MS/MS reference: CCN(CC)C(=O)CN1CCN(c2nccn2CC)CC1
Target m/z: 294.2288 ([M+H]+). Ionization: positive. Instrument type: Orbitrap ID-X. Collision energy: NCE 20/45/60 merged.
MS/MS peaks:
[70.0647 : 4 | 80.0491 : 5 | 82.0647 : 25 | 112.0865 : 41 | 136.0866 : 17 | 138.1023 : 12 | 193.1446 : 36 | 294.2290 : 100]
